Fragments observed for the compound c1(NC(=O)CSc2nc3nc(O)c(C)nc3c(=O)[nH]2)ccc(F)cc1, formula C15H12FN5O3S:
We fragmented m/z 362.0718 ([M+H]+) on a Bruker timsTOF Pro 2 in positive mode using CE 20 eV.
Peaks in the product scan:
intense:
251.0239
moderate:
175.0502 194.0025 223.0290
CCS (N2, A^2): 184.8
